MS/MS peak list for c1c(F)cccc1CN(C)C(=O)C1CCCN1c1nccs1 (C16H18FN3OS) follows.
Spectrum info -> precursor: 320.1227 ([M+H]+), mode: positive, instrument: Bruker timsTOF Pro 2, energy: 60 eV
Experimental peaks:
strong (>30%): 153.0487 [C7H9N2S+]
medium (5-30%): 86.0068 111.0018 124.0222 125.0183 126.0378 136.0222 138.0253
weak (<5%): 83.9913 98.0068 101.0178 112.0223 113.0264 119.0613 137.0191 151.0329 [C7H7N2S+]
CCS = 167.9
